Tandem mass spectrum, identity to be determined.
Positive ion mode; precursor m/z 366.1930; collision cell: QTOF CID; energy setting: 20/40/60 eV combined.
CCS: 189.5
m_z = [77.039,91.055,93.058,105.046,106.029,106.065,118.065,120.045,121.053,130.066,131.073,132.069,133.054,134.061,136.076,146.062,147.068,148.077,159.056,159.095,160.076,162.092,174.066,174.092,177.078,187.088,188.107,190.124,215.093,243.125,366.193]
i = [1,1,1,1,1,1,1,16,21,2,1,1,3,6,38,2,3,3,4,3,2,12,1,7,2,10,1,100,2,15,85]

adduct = [M+H]+
formula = C20H23N5O2
smiles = COc1ccccc1N1CCC(Nc2ncccc2-c2nc(C)no2)CC1
